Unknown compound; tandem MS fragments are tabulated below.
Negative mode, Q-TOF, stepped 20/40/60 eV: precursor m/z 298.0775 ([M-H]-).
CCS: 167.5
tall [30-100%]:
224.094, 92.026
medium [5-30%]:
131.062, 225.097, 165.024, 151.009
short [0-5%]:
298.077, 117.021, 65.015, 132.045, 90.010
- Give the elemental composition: C14H13N5OS
- Elucidated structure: c1(C)cccc(NC(=O)CSc2ncc(C#N)c(N)n2)c1
